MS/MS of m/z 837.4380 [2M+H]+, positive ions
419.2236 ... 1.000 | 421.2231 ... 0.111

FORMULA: C20H30N6O2S
RDBE: 9
INSTRUMENT: Bruker timsTOF Pro 2
COLLISION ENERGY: stepped 20/40/60 eV
CCS: 285.9
